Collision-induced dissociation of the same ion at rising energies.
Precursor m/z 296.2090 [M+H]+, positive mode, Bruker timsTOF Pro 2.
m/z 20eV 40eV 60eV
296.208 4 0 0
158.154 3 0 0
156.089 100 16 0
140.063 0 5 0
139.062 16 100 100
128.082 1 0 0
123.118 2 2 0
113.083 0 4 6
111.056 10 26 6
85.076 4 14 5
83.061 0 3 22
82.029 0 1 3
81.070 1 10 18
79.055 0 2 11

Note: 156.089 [C5H10N5O+] is the top peak at low CE, replaced by 139.062 [C5H7N4O+] once the energy is high.
Suggest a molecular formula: C14H25N5O2. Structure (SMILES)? C1CCCC(C(C)(CO)NC(=O)Nc2nnn(C)c2C)C1.
